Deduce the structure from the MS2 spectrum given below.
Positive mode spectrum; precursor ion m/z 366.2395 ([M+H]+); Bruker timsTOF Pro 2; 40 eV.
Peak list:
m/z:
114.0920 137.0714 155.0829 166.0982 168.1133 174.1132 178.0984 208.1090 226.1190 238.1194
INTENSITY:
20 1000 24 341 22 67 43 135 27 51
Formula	C19H31N3O4
Smiles	CC(C)c1cc(C(=O)N(CCC(=O)O)C2CCOCC2)nn1C(C)(C)C
